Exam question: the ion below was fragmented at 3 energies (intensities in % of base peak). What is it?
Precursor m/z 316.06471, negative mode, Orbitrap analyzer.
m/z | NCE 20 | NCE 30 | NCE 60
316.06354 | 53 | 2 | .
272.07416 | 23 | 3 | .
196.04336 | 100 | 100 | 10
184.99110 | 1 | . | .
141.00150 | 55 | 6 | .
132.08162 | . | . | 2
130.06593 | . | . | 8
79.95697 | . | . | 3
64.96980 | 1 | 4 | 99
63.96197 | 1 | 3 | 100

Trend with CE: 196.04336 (C9H10NO2S-) dominant early, 63.96197 (O2S-) dominant late.
- In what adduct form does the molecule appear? [M-H]-
- MS2 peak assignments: 272.07416 C15H14NO2S-; 196.04336 C9H10NO2S-; 141.00150 C6H5O2S-; 64.96980 HO2S-; 63.96197 O2S-
- Chemical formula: C16H15NO4S
- To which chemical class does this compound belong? Organoheterocyclic compounds > Tetrahydroisoquinolines
- What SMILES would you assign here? O=C(O)c1cccc(S(=O)(=O)N2CCc3ccccc3C2)c1
